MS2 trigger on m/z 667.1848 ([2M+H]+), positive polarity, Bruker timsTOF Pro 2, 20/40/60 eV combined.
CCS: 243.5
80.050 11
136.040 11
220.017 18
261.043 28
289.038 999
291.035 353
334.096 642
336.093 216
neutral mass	333.0880
formula	C16H16ClN3O3
precursor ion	C32H33Cl2N6O6+
fragments	334.096 C16H17ClN3O3+, 289.038 C14H10ClN2O3+
smiles	CCNC(=O)c1cc(Cl)ccc1NC(=O)c1ccn(C)c(=O)c1
